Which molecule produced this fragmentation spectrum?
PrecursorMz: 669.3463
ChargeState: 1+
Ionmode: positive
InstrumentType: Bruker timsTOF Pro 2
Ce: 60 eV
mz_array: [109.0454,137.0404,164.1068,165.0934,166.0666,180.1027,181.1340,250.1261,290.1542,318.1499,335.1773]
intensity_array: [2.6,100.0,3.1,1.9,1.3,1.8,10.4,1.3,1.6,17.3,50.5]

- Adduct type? [2M+H]+
- What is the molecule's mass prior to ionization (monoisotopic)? 334.1693
- Give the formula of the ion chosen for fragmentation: C36H47F2N4O6+
- State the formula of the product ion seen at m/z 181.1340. C10H17N2O+
- Molecular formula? C18H23FN2O3
- Unsaturation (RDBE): 8
- Annotated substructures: amide; benzene ring; piperidine; aryl fluoride
- Annotated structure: Cc1cccc(C(=O)N2CCC(C3OCCC3C(N)=O)CC2)c1F
- What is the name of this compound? (2R,3S)-2-[1-(2-fluoro-3-methylbenzoyl)piperidin-4-yl]oxolane-3-carboxamide
